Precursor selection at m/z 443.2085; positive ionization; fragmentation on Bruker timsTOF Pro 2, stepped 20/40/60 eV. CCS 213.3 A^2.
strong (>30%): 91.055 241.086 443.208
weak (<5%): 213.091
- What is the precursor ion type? [M+H]+
- Which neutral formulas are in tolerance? C18H28ClFN8O2 (+1.0 ppm), C26H26N4O3 (+1.7 ppm), C18H36ClN2O6P (+2.9 ppm), C21H32F2N4S2 (-5.5 ppm), C22H38Cl2F2S (-6.1 ppm); 155 CHNOPSFCl formulas within 10 ppm
- Which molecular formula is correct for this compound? C26H26N4O3
- Note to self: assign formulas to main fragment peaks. 241.086 C15H13O3+, 91.055 C7H7+
- What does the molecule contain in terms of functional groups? amide, methoxy, benzene ring, pyridine, piperidine
- Assigned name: 1-[4-(benzyloxy)-3-methoxybenzoyl]-4-{[1,2,4]triazolo[4,3-a]pyridin-3-yl}piperidine
- Enter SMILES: COc1cc(C(=O)N2CCC(c3nnc4ccccn34)CC2)ccc1OCc1ccccc1
